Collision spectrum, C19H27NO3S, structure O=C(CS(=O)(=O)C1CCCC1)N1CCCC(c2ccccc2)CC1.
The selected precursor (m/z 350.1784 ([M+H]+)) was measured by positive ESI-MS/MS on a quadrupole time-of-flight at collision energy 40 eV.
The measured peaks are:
- moz:218.155; intensity:100
- moz:202.123; intensity:45
- moz:176.144; intensity:30
- moz:91.055; intensity:27
- moz:117.070; intensity:22
- moz:129.070; intensity:20
- moz:130.078; intensity:20
- moz:126.092; intensity:15
- moz:160.113; intensity:14
- moz:131.086; intensity:13
- moz:174.128; intensity:12
- moz:105.070; intensity:12
- moz:144.094; intensity:10
- moz:146.097; intensity:10
- moz:157.102; intensity:10
- moz:132.086; intensity:9
- moz:188.107; intensity:8
- moz:98.097; intensity:8
- moz:113.084; intensity:8
- moz:217.146; intensity:8
Collision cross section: 180.1
